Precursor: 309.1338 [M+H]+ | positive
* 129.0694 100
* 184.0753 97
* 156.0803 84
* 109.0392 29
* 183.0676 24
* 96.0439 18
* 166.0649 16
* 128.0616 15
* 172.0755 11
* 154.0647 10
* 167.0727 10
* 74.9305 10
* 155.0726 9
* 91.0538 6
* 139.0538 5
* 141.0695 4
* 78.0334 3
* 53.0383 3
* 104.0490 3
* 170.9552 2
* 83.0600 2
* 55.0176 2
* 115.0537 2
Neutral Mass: 308.1273
Candidate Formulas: C17H24OS2 (-1.1 ppm), C17H16N4O2 (-2.6 ppm), C9H18ClFN8O (-3.5 ppm); 19 CHNOPSFCl formulas within 5 ppm
Formula: C17H16N4O2
Fragments: 184.0753 C12H10NO+, 172.0755 C11H10NO+, 167.0727 C12H9N+, 166.0649 C12H8N+, 156.0803 C11H10N+, 154.0647 C11H8N+, 109.0392 C5H5N2O+, 96.0439 C5H6NO+
Groups: amide, benzene ring, pyridine, pyrazole
Smiles: Cn1nccc1C(=O)NCc1cccnc1Oc1ccccc1
Name: 1-METHYL-N-[(2-PHENOXYPYRIDIN-3-YL)METHYL]-1H-PYRAZOLE-5-CARBOXAMIDE
Instrument: Orbitrap ID-X
Collision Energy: NCE 60%
